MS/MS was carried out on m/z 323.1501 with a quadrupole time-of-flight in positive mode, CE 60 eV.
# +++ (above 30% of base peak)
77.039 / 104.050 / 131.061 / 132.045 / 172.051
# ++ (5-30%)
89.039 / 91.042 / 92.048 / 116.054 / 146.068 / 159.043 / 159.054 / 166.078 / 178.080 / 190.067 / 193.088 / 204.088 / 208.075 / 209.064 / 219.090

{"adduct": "[M+H]+", "precursor_ion": "C18H19N4O2+", "fragments": "172.051 C9H6N3O+, 132.045 C8H6NO+, 77.039 C6H5+", "diagnostic_ions": "77.039 = phenyl", "formula": "C18H18N4O2", "smiles": "CCOCc1cccc(NC(=O)c2ncn(-c3ccccc3)n2)c1", "name": "N-[3-(ethoxymethyl)phenyl]-1-phenyl-1H-1,2,4-triazole-3-carboxamide"}
